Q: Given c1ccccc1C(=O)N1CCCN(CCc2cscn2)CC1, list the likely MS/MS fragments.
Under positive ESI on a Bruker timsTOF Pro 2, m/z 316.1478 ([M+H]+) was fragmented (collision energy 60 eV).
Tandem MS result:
77.0392:100 <C6H5+>, 85.0113:5, 105.0340:88 <C7H5O+>, 112.0220:14 <C5H6NS+>
CCS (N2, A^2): 172.3
